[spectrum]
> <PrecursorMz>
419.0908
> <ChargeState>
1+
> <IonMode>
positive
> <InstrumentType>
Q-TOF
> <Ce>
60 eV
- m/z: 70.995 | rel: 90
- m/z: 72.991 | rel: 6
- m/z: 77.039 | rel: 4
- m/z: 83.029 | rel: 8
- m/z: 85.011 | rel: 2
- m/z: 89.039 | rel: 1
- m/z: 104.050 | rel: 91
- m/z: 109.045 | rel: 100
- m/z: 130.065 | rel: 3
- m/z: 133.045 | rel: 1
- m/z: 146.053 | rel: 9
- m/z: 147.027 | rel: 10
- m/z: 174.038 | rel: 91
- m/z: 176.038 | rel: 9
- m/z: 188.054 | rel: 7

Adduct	[M+H]+
Formula	C20H19FN2O3S2
Smiles	CN(Cc1ccccc1F)C(=O)CS(=O)(=O)Cc1csc(-c2ccccc2)n1
Name	N-[(2-fluorophenyl)methyl]-N-methyl-2-[(2-phenyl-1,3-thiazol-4-yl)methanesulfonyl]acetamide
